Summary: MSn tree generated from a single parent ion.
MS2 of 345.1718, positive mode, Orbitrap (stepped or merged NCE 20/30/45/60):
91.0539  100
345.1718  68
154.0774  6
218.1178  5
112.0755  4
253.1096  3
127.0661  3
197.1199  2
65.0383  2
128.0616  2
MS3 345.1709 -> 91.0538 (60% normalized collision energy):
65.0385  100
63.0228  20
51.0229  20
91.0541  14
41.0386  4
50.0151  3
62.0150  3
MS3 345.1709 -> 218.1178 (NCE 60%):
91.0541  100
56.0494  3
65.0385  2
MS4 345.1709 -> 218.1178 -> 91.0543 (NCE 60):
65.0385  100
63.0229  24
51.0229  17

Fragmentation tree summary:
C18H22FN4O2+ -(C11H15FN4O2)-> C7H7+
C18H22FN4O2+ -(C5H6FN3)-> C13H16NO2+ -(C6H9NO2)-> C7H7+
ADDUCT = [M+H]+
FORMULA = C18H21FN4O2
SMILES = Cc1ncnc(N2CCN(C(=O)COCc3ccccc3)CC2)c1F
